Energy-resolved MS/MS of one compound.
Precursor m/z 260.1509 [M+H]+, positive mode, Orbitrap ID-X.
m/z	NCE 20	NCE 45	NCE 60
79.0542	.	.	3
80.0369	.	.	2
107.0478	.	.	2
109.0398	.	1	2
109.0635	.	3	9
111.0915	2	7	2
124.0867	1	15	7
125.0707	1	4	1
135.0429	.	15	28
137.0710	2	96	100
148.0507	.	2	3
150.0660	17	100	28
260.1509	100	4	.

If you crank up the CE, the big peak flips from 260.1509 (C13H18N5O+) to 137.0710 (C7H9N2O+).
What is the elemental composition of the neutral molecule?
C13H17N5O
Deduced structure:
CNc1ccc(NC(=O)c2c(C)nn(C)c2C)cn1
